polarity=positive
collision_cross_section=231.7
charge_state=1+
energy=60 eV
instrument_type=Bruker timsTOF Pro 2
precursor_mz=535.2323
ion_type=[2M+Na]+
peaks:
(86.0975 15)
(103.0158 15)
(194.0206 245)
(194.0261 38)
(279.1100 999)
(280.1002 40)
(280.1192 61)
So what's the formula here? C15H16N2O2. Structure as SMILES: O=C(c1cccc2ccc(O)nc12)N1CCCCC1.
